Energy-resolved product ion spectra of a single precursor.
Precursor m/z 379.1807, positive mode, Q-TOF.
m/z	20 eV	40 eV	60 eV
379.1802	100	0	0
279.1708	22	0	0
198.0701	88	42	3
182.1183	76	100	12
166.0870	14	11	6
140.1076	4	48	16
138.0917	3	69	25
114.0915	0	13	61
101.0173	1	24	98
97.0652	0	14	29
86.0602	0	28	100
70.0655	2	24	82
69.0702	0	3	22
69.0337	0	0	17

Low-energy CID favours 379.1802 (C18H27N4O3S+), whereas high-energy CID favours 86.0602 (C4H8NO+).
- What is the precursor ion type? [M+H]+
- Identify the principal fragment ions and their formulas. 279.1708 C15H23N2O3+, 198.0701 C8H12N3OS+, 182.1183 C10H16NO2+, 166.0870 C9H12NO2+, 140.1076 C8H14NO+, 138.0917 C8H12NO+, 114.0915 C6H12NO+, 101.0173 C3H5N2S+
- Suggest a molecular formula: C18H26N4O3S
- Which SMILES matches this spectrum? CC(CC(=O)N1CCCC1C(=O)Nc1nccs1)NC(=O)C1CCCC1
